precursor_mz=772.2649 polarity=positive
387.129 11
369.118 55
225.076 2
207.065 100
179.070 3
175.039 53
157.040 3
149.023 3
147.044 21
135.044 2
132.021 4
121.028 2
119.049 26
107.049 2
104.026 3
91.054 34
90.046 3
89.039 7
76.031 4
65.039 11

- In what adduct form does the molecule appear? [M+NH4]+
- Formula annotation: C34H42O19
- What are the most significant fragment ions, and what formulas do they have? 369.118 C17H21O9+, 207.065 C11H11O4+, 175.039 C10H7O3+
- Which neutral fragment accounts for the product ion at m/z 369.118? C17H25NO10
- What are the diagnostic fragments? 147.044 = coumaroyl acylium, 91.054 = benzyl/tropylium
- So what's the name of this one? 3',6-Disinapoylsucrose
- Canonical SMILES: COc1cc(C=CC(=O)OCC2OC(OC3(CO)OC(CO)C(O)C3OC(=O)C=Cc3cc(OC)c(O)c(OC)c3)C(O)C(O)C2O)cc(OC)c1O
- Most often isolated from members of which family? Polygalaceae
- Which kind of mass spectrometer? Orbitrap ID-X, MSn scans merged into one pseudo-MS2
- CE: merged NCE 15/20/40/60
